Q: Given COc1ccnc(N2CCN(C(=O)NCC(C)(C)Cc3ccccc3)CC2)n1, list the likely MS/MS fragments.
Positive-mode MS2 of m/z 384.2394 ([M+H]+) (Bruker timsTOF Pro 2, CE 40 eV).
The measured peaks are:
BIG PEAKS, 30-100%: 152.0825 [C7H10N3O+] / 195.1247 [C9H15N4O+]
MID-SIZE PEAKS, 5-30%: 178.0981 [C9H12N3O+] / 179.0938 [C8H11N4O+] / 221.1040 [C10H13N4O2+]
SMALL PEAKS, 0-5%: 91.0551 [C7H7+] / 95.0613 [C5H7N2+] / 109.0403 [C5H5N2O+] / 126.0669 [C5H8N3O+]
